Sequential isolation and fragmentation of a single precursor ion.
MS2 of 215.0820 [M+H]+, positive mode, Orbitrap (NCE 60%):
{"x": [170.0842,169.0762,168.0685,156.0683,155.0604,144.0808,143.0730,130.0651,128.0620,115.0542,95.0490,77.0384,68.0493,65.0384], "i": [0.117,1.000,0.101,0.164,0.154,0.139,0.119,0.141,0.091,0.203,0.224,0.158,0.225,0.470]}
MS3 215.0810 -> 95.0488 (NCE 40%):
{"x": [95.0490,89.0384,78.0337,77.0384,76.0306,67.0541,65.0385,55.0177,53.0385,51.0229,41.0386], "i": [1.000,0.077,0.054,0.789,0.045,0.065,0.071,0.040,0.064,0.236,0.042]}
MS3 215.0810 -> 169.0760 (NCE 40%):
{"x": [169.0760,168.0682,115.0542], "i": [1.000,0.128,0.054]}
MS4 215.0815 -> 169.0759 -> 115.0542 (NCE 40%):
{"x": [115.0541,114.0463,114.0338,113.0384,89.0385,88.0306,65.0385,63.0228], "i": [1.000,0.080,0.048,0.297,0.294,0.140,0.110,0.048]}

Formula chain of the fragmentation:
C12H11N2O2+ -(C6H4N2O)-> C6H7O+
C12H11N2O2+ -(CH2O2)-> C11H9N2+ -(C2H2N2)-> C9H7+
Give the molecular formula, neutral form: C12H10N2O2. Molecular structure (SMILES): n1nc(-c2ccc(C(=O)O)cc2)ccc1C. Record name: 4-(6-METHYLPYRIDAZIN-3-YL)BENZOIC ACID.
